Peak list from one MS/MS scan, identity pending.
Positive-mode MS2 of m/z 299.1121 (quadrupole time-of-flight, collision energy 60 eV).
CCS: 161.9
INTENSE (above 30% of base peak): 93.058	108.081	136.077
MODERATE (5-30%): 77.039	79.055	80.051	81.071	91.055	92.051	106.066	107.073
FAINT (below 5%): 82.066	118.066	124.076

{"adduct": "[M+H]+", "formula": "C13H13F3N4O", "smiles": "Cc1cc(C)c(CNc2nccc(C(F)(F)F)n2)c(=O)[nH]1"}
